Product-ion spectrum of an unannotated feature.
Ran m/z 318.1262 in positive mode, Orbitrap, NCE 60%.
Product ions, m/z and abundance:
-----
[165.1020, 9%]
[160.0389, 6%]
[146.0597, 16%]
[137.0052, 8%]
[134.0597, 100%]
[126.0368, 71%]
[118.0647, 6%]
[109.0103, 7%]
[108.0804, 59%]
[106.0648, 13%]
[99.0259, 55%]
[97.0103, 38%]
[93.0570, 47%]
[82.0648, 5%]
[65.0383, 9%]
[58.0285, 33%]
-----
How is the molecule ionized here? [M+H]+. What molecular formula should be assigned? C16H19N3O2S. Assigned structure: Cc1cc(C(=O)NC)ccc1NC(=O)C(N)Cc1cccs1.
